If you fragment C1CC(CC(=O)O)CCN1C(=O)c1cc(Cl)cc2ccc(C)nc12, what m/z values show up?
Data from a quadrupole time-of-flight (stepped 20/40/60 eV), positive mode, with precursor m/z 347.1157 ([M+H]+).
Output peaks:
over 30%: 204.022	347.116 | 5 to 30%: 140.050	141.058	149.016	176.027
